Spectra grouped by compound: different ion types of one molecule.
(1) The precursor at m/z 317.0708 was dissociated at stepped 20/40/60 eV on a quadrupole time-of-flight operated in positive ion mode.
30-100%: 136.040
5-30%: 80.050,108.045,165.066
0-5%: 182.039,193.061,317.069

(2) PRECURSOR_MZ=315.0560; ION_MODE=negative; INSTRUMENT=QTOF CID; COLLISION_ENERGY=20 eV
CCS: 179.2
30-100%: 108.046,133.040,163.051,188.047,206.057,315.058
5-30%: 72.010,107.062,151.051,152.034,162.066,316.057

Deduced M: 316.0635 from 317.0708 as [M+H]+; 316.0633 from 315.0560 as [M-H]-.
FORMULA: C14H12N4O3S
FRAGMENTS: from the [M+H]+ precursor, 165.066 C8H9N2O2+, 136.040 C7H6NO2+, 108.045 C6H6NO+, 80.050 C5H6N+
SMILES: Cc1ccc(C(=O)NCc2nc(-c3ccsc3)no2)c(=O)[nH]1
NAME: 6-methyl-2-oxo-N-{[3-(thiophen-3-yl)-1,2,4-oxadiazol-5-yl]methyl}-1,2-dihydropyridine-3-carboxamide
